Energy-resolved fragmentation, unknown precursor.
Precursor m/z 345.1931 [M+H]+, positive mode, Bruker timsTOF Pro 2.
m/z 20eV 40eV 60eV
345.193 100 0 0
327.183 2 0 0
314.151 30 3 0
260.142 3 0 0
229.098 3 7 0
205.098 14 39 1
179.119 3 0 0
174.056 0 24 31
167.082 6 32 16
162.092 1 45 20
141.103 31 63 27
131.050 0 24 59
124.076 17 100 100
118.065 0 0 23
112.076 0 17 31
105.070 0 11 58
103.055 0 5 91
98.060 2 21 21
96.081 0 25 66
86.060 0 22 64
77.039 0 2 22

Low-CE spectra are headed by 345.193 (C18H25N4O3+); high-CE spectra are headed by 124.076 (C7H10NO+).
formula: C18H24N4O3
smiles: CNC(=O)c1cccc(CCNC(=O)N2CC(N3CCCC3=O)C2)c1
name: N-{2-[3-(methylcarbamoyl)phenyl]ethyl}-3-(2-oxopyrrolidin-1-yl)azetidine-1-carboxamide
